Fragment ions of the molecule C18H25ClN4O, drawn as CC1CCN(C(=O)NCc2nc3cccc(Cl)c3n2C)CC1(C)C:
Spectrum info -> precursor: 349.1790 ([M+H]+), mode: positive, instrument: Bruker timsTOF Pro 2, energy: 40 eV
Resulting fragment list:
# Big peaks (> 30 %)
179.038 [C9H8ClN2+],222.043 [C10H9ClN3O+]
# Mid-size peaks (5–30 %)
128.144 [C8H18N+]
# Small peaks (≤ 5 %)
98.097 [C6H12N+],154.123 [C9H16NO+]
